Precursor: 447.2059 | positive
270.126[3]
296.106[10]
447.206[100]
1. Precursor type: [M+H]+
2. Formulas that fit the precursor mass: C22H30N4O4S (-0.3 ppm), C22H36ClO5P (-0.6 ppm), C17H33F2N2O7P (-1.6 ppm), C15H36ClN6O3PS (-2.1 ppm), C18H23F5N8 (+4.6 ppm); 87 CHNOPSFCl formulas within 5 ppm
3. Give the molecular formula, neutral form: C22H30N4O4S
4. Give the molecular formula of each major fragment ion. 296.106 C13H18N3O3S+
5. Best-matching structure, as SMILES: Cc1ccccc1OCCNC(=O)Nc1cccc(S(=O)(=O)N2CCCN(C)CC2)c1
6. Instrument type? Orbitrap ID-X
7. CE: NCE 20%
